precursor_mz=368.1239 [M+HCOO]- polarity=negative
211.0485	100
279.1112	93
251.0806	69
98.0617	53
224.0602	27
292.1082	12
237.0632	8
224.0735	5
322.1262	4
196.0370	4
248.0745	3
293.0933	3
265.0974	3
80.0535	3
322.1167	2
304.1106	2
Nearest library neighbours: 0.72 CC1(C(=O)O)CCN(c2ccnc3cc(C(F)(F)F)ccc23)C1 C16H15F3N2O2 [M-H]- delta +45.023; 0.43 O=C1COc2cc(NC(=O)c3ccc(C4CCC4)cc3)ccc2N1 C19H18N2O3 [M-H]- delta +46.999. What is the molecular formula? C16H16F3N3O. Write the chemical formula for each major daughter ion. 279.1112 C15H14F3N2-; 251.0806 C13H10F3N2-; 211.0485 C10H6F3N2-. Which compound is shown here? (3S,4S)-4-methyl-1-[7-(trifluoromethyl)quinolin-4-yl]pyrrolidine-3-carboxamide. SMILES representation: CC1CN(c2ccnc3cc(C(F)(F)F)ccc23)CC1C(N)=O. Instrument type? Bruker timsTOF Pro 2. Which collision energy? 40 eV. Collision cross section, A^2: 184.0.
